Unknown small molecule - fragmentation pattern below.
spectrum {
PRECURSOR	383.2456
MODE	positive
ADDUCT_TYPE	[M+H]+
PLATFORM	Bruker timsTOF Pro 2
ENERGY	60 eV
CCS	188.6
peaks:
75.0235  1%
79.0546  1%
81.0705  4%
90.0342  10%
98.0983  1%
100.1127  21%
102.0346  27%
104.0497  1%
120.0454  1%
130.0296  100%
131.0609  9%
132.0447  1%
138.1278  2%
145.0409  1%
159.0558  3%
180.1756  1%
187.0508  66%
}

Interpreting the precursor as [M+H]+ gives M = 383.2456 - 1.0073, i.e. 382.2383 Da.
Of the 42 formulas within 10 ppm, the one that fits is C22H30N4O2 (+3.8 ppm, RDBE 10).
What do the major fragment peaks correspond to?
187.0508 C10H7N2O2+, loss of C12H24N2
131.0609 C8H7N2+, loss of C14H24N2O2
130.0296 C8H4NO+, loss of C14H27N3O
102.0346 C7H4N+, loss of C15H27N3O2
100.1127 C6H14N+, loss of C16H17N3O2
90.0342 C6H4N+, loss of C16H27N3O2
81.0705 C6H9+, loss of C16H22N4O2
Compound: n1oc(-c2ccccc2C(=O)NC2CCC(N3CCC(C)CC3)CC2)nc1C; Formula: C22H30N4O2
